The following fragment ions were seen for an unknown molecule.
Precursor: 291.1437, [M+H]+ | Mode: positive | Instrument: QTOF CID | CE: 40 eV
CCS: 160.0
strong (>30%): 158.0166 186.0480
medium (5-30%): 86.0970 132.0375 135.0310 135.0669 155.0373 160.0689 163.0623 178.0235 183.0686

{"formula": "C12H17F3N4O", "smiles": "CCn1ncc(NC(=O)NC(C)C2CC2)c1C(F)(F)F"}
